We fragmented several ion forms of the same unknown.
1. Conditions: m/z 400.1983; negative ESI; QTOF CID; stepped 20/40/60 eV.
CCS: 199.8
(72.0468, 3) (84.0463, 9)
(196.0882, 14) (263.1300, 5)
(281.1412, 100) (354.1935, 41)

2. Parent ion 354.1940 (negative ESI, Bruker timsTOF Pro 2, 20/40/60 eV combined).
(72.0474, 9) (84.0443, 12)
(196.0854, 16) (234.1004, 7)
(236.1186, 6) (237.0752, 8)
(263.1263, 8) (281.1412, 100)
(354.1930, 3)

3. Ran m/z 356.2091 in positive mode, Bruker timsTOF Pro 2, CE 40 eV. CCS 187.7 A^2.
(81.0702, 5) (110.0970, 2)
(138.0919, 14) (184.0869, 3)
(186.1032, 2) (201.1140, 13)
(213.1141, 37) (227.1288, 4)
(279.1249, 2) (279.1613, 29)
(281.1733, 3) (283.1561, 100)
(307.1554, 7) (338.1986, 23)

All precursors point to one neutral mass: 355.2001 from 400.1983 as [M+HCOO]-, 355.2013 from 354.1940 as [M-H]-, 355.2018 from 356.2091 as [M+H]+.
Question: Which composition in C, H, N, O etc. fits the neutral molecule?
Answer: C19H25N5O2
Question: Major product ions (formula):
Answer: from the [M-H]- precursor, 281.1412 C16H17N4O-, 236.1186 C15H14N3-, 84.0443 C4H6NO-, 72.0474 C3H6NO-
Question: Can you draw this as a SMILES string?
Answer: CNC(=O)CC1(O)CCCN(c2nc(-c3ccncc3)nc(C)c2C)C1
